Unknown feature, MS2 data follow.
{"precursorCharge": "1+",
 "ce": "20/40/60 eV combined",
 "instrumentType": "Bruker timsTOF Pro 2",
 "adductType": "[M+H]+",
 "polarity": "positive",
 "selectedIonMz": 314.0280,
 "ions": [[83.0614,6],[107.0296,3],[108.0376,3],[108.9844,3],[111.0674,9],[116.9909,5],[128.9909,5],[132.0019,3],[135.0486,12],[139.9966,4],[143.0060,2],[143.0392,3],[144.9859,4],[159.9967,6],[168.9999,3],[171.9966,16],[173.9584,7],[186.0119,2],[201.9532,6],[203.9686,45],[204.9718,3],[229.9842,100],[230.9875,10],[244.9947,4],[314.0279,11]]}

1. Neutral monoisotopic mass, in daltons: 313.0200
2. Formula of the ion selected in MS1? C11H10ClFN5OS+
3. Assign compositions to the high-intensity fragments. 229.9842 C9H6ClFNOS+; 203.9686 C7H4ClFNOS+; 201.9532 C7H2ClFNOS+; 173.9584 C6H2ClFNS+; 139.9966 C6H3FNS+
4. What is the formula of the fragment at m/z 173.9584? C6H2ClFNS+
5. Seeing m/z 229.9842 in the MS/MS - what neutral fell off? C2H4N4
6. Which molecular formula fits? C11H9ClFN5OS
7. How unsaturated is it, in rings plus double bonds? 9
8. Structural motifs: thioether, benzene ring, aryl fluoride, aryl chloride
9. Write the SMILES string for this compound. CC(Sc1nc2cc(F)cc(Cl)c2o1)c1nnnn1C
